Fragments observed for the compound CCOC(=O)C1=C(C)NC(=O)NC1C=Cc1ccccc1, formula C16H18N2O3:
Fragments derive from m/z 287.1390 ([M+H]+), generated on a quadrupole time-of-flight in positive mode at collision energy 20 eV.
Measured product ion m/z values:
#m/z|Abund
129.070|2
157.065|4
170.097|15
181.066|2
196.077|5
198.092|100
213.103|3
224.071|21
241.097|7
244.134|10
287.138|2
CCS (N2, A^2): 176.5
